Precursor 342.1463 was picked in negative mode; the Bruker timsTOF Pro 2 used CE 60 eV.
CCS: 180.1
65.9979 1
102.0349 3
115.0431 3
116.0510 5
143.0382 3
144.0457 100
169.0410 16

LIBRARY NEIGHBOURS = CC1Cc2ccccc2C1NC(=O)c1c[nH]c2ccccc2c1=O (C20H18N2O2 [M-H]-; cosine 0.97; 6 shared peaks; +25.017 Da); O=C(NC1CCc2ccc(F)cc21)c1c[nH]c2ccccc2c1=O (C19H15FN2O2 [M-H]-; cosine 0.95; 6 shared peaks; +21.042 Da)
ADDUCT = [M-H]-
FORMULA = C18H21N3O4
SMILES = CNC(=O)C1(COC)CCCN1C(=O)c1cc(=O)c2ccccc2[nH]1
